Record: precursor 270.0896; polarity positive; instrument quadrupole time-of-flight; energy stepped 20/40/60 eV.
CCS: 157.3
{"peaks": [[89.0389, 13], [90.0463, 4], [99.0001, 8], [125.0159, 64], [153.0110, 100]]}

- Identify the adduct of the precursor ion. [M+H]+
- Which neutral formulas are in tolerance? C12H8FN7 (-0.7 ppm), C13H16ClNO3 (+1.7 ppm), C9H17F2N3S2 (-3.2 ppm), C12H13F2N3S (+9.3 ppm); 24 CHNOPSFCl formulas within 10 ppm
- What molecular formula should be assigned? C13H16ClNO3
- Elemental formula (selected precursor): C13H17ClNO3+
- how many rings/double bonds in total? 6
- Structural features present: carboxylic acid; amide; benzene ring; aryl chloride
- Connectivity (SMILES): Cc1c(Cl)cccc1C(=O)N(CC(=O)O)C(C)C
